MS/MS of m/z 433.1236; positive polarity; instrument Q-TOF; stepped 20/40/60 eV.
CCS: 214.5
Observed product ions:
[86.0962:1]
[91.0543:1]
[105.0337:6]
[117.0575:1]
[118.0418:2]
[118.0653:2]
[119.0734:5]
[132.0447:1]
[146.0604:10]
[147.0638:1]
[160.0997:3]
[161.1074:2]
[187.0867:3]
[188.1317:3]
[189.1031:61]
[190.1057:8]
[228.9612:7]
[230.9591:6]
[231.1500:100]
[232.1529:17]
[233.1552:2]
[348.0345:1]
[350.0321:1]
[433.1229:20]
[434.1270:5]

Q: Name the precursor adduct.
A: [M+H]+
Q: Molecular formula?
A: C20H25BrN4O2
Q: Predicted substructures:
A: amide; tertiary amine; aniline nitrogen; benzene ring; pyridine; piperazine; aryl bromide
Q: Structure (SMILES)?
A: CC(C)N1CCN(c2ccc(C(=O)Nc3cn(C)cc(Br)c3=O)cc2)CC1
